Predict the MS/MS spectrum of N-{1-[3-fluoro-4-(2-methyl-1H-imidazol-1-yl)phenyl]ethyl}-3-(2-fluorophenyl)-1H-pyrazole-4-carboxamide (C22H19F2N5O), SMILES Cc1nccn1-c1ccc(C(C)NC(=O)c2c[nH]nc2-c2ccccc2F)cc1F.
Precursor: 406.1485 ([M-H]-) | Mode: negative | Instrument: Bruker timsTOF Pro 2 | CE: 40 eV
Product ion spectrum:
141.0458;30 = C9H5N2-
161.0520;999 = C9H6FN2-
168.0327;28
175.0678;43 = C10H8FN2-
183.0439;238 = C10H5N3O-
210.0678;29 = C12H8N3O-
366.1363;25 = C22H16N5O-
371.1183;47 = C21H14FN5O-
386.1432;64 = C22H17FN5O-
406.1488;54 = C22H18F2N5O-
CCS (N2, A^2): 201.9
